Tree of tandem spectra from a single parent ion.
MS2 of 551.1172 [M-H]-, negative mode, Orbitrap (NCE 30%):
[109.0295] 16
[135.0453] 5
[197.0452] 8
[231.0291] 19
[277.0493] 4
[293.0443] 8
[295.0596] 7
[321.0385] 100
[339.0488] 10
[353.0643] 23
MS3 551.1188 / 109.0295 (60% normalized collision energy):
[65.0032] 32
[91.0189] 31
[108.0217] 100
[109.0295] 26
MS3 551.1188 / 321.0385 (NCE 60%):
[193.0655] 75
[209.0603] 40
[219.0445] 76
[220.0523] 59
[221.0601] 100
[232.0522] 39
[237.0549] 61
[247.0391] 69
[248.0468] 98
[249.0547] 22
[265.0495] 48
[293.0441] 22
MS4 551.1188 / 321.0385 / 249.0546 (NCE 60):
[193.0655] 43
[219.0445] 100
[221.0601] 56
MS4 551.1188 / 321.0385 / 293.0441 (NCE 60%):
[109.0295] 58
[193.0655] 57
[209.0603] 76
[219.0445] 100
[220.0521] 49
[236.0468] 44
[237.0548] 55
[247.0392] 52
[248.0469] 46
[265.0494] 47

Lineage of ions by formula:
C28H23O12-, minus C22H18O10 gives C6H5O2-
C28H23O12-, minus C10H14O6 gives C18H9O6-, minus C2O3 gives C16H9O3-
C28H23O12-, minus C10H14O6 gives C18H9O6-, minus CO gives C17H9O5-
Question: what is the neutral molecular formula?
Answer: C28H24O12
Question: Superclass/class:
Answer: 2-arylbenzofuran flavonoids
Question: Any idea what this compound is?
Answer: Monomethyl lithospermate
Question: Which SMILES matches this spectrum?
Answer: COC(=O)C1c2c(C=CC(=O)OC(Cc3ccc(O)c(O)c3)C(=O)O)ccc(O)c2OC1c1ccc(O)c(O)c1
Question: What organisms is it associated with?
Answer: Salvia miltiorrhiza, Lithospermum erythrorhizon
